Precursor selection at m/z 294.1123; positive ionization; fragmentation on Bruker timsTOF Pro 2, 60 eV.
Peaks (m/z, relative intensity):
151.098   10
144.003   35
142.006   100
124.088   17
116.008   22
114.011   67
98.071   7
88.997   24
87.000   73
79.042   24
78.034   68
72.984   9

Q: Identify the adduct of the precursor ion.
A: [M+H]+
Q: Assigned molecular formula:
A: C13H16ClN5O
Q: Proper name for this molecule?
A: 4-chloro-2-{3-ethyl-5H,6H,7H,8H-[1,2,4]triazolo[4,3-a]pyrazine-7-carbonyl}-1-methyl-1H-pyrrole
Q: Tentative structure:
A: CCc1nnc2n1CCN(C(=O)c1cc(Cl)cn1C)C2
